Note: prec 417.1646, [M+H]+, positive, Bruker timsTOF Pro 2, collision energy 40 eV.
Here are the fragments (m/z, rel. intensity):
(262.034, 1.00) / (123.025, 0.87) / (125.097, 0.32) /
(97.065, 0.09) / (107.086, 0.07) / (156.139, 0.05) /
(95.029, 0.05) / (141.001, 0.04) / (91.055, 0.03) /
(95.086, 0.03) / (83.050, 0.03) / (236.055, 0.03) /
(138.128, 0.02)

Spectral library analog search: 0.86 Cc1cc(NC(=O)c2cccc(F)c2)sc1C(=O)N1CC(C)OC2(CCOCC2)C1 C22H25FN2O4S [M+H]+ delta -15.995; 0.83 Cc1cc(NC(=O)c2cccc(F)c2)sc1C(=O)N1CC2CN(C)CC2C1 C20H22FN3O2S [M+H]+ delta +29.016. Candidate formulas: C22H25FN2O3S (+0.8 ppm), C19H30Cl2N4S (+1.2 ppm), C30H24S (-6.1 ppm), C23H23F3N2S (+9.4 ppm); 168 CHNOPSFCl formulas within 10 ppm. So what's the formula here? C22H25FN2O3S. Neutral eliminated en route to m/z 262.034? C9H17NO. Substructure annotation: amide; benzene ring; thiophene; aryl fluoride. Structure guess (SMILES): Cc1cc(NC(=O)c2cccc(F)c2)sc1C(=O)N(C)C1C2CCOC2C1(C)C.
